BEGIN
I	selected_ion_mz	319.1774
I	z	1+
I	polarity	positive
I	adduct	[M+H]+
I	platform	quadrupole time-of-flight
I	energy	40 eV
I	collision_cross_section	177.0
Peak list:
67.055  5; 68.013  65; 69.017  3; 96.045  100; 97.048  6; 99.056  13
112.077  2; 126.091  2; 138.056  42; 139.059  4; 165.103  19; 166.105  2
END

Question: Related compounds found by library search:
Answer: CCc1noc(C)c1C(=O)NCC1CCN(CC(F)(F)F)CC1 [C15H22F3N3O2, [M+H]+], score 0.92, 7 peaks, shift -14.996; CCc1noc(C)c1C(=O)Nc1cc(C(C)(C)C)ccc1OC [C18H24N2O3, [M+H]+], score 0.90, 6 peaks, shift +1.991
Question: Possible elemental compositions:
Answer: C16H22N4O3 (+2.9 ppm), C10H23N8O2P (+6.2 ppm), C9H19FN10O2 (+7.8 ppm), C16H25ClF2N2 (+8.5 ppm), C13H23F5N2O (-9.2 ppm); 24 CHNOPSFCl formulas within 10 ppm
Question: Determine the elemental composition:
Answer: C16H22N4O3
Question: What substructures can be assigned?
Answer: amide
Question: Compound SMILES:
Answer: CCc1noc(C)c1C(=O)NC1CCC(Cc2nnc(C)o2)C1
